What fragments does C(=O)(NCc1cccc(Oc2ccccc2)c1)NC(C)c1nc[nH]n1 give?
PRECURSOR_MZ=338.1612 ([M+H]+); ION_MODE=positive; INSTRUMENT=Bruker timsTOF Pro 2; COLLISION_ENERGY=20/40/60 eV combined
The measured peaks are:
{"mz": [96.056, 113.083, 153.070, 155.085, 165.071, 168.058, 183.081],
 "intensity": [100, 58, 3, 3, 3, 3, 19],
 "label": ["C4H6N3+", "C4H9N4+", "C12H9+", "C12H11+", "C13H9+", "", "C13H11O+"]}
Collision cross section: 180.3
